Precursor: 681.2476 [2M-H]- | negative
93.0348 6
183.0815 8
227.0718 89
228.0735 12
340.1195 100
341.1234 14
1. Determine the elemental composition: C19H19NO5
2. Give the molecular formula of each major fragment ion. 340.1195 C19H18NO5-, 183.0815 C13H11O-, 93.0348 C6H5O-
3. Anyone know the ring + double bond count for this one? 11
4. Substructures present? carboxylic acid; amide; benzene ring; morpholine
5. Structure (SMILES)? O=C(O)C1COCCN1C(=O)c1ccc(COc2ccccc2)cc1
6. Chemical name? 4-[4-(phenoxymethyl)benzoyl]morpholine-3-carboxylic acid
7. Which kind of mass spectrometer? Bruker timsTOF Pro 2
8. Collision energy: stepped 20/40/60 eV
9. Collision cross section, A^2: 255.7
